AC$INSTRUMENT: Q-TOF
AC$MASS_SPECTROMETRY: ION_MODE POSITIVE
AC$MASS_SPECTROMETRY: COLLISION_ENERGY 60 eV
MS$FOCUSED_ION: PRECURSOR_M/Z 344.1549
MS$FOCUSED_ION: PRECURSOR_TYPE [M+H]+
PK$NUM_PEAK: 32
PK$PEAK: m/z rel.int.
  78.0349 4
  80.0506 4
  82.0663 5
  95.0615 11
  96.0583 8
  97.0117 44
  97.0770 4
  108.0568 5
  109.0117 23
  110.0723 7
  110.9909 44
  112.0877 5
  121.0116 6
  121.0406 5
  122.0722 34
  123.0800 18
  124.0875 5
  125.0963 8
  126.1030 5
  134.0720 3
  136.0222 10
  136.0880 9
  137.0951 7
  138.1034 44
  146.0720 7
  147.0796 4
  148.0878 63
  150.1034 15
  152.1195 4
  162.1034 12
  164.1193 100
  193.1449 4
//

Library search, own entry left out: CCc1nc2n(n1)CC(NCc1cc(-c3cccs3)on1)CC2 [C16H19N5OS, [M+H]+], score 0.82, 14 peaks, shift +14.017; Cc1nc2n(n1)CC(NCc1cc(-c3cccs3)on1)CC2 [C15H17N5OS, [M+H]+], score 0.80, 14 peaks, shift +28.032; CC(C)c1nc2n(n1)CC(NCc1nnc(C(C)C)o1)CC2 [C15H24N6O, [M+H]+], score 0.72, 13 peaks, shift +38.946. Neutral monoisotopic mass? 343.1467. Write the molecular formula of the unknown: C17H21N5OS. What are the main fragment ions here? 164.1193 C9H14N3+, 148.0878 C8H10N3+, 138.1034 C7H12N3+. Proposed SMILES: CC(C)c1nc2n(n1)CC(NCc1cc(-c3cccs3)on1)CC2.
